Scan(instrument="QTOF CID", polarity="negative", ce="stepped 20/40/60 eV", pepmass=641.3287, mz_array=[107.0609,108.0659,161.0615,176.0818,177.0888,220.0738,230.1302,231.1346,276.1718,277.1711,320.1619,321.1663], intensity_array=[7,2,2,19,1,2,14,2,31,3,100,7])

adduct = [2M-H]-
formula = C16H23N3O4
fragments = 320.1619 C16H22N3O4-; 276.1718 C15H22N3O2-; 176.0818 C9H10N3O-
rdbe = 7
smiles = CCOC1CC(NC(=O)c2cc(C3CC3)[nH]n2)(C(=O)O)C1(C)C
